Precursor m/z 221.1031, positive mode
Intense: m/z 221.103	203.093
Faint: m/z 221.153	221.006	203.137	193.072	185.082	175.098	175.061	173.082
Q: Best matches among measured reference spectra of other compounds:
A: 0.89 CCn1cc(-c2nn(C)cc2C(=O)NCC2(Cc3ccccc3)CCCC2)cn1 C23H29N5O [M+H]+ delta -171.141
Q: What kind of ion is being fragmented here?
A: [M+H]+
Q: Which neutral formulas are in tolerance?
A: C10H12N4O2 (-0.9 ppm), C10H20OS2 (+1.2 ppm), C5H12F4N4O (+5.0 ppm); 4 CHNOPSFCl formulas within 5 ppm
Q: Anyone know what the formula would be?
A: C10H12N4O2
Q: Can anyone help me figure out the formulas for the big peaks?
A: 203.093 C10H11N4O+; 175.061 C8H7N4O+
Q: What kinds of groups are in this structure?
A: carboxylic acid; pyrazole
Q: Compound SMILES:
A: CCn1cc(-c2nn(C)cc2C(=O)O)cn1
Q: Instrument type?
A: Orbitrap ID-X
Q: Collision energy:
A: NCE 20%
